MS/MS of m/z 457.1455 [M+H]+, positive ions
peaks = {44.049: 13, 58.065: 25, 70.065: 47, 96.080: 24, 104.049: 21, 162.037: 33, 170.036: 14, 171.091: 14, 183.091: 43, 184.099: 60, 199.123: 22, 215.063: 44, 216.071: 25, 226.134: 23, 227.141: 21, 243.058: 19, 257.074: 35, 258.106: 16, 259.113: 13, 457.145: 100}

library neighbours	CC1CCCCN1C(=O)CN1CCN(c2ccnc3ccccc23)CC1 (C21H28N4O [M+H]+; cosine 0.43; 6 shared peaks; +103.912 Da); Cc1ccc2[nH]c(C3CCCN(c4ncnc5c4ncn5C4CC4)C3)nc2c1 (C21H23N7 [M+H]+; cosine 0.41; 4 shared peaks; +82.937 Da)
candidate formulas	C18H30FO8PS (-0.2 ppm), C23H25ClN4O2S (-1.0 ppm), C16H22ClFN10OS (+2.4 ppm), C26H18F2N4O2 (-3.4 ppm); 159 CHNOPSFCl formulas within 5 ppm
formula	C23H25ClN4O2S
groups	amide, methoxy, tertiary amine, thioether, benzene ring, piperidine, aryl chloride
smiles	COc1ccc(NC(=O)CSC2=NC3(CCN(C)CC3)N=C2c2ccccc2)cc1Cl
instrument	Orbitrap ID-X
collision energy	stepped or merged NCE 20/45/60
